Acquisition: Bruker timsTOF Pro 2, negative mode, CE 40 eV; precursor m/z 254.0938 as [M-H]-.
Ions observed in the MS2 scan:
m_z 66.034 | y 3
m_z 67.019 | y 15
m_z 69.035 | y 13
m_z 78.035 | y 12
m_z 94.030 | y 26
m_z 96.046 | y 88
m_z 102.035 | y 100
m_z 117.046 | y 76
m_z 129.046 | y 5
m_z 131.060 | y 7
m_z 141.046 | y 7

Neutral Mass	255.1008
Formula	C14H13N3O2
Fragments	117.046 C7H5N2-, 102.035 C7H4N-, 96.046 C5H6NO-, 94.030 C5H4NO-, 67.019 C4H3O-
Smiles	N#Cc1cccc(NCC(=O)NCc2ccco2)c1
